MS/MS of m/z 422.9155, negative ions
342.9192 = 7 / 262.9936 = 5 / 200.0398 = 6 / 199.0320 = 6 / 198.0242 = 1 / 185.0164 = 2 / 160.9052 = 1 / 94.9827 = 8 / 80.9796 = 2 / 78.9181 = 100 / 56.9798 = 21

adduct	[M-H]-
formula	C12H13BrN2O4S3
groups	aniline nitrogen; sulfonamide; benzene ring; thiophene; aryl bromide
smiles	Brc1ccc(S(=O)(=O)Nc2cccc(N(C)S(C)(=O)=O)c2)s1
instrument	Orbitrap ID-X
collision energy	60% (normalized)
